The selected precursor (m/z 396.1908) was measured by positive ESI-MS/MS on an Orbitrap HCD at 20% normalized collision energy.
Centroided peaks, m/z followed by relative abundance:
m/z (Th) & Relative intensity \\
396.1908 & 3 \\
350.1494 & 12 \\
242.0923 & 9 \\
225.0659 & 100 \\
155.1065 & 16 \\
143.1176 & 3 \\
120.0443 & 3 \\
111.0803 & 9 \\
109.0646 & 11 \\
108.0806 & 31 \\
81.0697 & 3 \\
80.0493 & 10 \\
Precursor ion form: [M+H]+
Identify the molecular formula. C22H25N3O4
What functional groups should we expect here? amide; benzene ring; pyridine
Molecular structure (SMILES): C12(CCCO1)C(NC(=O)c1cccc(NC(=O)c3cccnc3)c1)CC2OCC
